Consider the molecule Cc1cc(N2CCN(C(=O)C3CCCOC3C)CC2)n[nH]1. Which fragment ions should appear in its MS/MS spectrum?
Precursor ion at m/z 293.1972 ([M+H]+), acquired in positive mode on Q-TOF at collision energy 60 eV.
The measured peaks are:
M/Z	Height
79.055	0.04
80.051	0.03
81.046	0.06
81.071	0.03
82.053	0.04
83.061	0.05
95.061	0.05
98.072	0.08
107.061	0.04
108.056	0.10
110.072	0.07
120.056	0.04
122.072	0.08
124.087	1.00
136.087	0.04
150.103	0.03
151.098	0.03
165.114	0.04
167.130	0.08
